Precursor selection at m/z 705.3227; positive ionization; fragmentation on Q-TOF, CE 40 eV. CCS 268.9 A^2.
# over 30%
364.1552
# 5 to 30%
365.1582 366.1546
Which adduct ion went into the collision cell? [2M+Na]+. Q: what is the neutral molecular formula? C17H27NO4S. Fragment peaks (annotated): 364.1552 C17H27NNaO4S+.
